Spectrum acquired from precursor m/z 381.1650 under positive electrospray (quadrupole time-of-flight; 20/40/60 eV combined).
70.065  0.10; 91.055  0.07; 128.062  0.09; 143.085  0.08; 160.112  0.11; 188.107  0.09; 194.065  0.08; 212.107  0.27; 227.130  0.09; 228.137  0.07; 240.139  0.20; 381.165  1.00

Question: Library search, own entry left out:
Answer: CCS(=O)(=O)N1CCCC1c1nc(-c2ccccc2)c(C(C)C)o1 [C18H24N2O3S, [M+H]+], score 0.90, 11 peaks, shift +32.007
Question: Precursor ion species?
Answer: [M+H]+
Question: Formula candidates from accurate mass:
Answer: C19H25FN2O3S (+1.9 ppm), C19H20N6O3 (-5.2 ppm), C15H26F5O3P (+9.9 ppm); 104 CHNOPSFCl formulas within 10 ppm
Question: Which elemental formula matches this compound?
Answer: C19H25FN2O3S
Question: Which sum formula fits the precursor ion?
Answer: C19H26FN2O3S+
Question: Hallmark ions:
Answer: 70.065 = pyrrolinium (proline/pyrrolidine immonium)
Question: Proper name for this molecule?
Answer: 2-[1-(3-fluoropropanesulfonyl)pyrrolidin-2-yl]-4-phenyl-5-(propan-2-yl)-1,3-oxazole
Question: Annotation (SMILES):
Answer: CC(C)c1oc(C2CCCN2S(=O)(=O)CCCF)nc1-c1ccccc1
